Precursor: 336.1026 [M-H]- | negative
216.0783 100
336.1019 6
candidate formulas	C15H19N3O4S (+0.7 ppm), C23H15NO2 (-1.2 ppm), C15H17ClFN5O (-2.0 ppm), C13H24NO5PS (-4.2 ppm); 67 CHNOPSFCl formulas within 10 ppm
formula	C15H19N3O4S
fragments	216.0783 C11H10N3O2-
groups	amide, sulfone, phenol, benzene ring, pyrazole
smiles	CCS(=O)(=O)CCn1ccc(NC(=O)c2ccc(C)cc2O)n1
instrument	Bruker timsTOF Pro 2
collision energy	20 eV
ccs	182.2
